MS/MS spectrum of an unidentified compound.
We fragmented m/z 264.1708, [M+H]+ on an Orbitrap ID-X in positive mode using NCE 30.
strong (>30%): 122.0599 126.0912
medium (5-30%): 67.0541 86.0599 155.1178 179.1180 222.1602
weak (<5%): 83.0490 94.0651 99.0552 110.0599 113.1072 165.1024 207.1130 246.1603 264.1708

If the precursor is [M+H]+, then M = 264.1708 - 1.0073 = 263.1635 Da.
Q: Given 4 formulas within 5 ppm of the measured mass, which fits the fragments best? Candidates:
C14H21N3O2 +0.6 ppm, 100%
C11H22FN3O3 -3.8 ppm, 49%
C9H22ClN7 +3.8 ppm, 16%
Fragments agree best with C14H21N3O2, which has 6 rings plus double bonds and a +0.6 ppm error.
Observed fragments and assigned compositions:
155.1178 C8H15N2O+, loss of C6H7NO
126.0912 C7H12NO+, loss of C7H10N2O
122.0599 C7H8NO+, loss of C7H14N2O
86.0599 C4H8NO+, loss of C10H14N2O
67.0541 C5H7+, loss of C9H15N3O2
The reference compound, CC1(C)CC(=O)NCCN1Cc1ncc(C2CC2)o1, has the formula C14H21N3O2.
